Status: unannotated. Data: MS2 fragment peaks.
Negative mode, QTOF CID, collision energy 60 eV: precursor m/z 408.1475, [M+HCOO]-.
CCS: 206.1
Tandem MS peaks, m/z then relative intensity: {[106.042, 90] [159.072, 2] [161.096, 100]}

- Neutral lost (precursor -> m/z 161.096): C9H13NO5S
- Top-ranked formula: C19H25NO4S
- Annotated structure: C=CCN(C(=O)C1CC(C)(C)Oc2ccccc21)C1CCS(=O)(=O)C1
- Substance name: N-(1,1-dioxo-1lambda6-thiolan-3-yl)-2,2-dimethyl-N-(prop-2-en-1-yl)-3,4-dihydro-2H-1-benzopyran-4-carboxamide
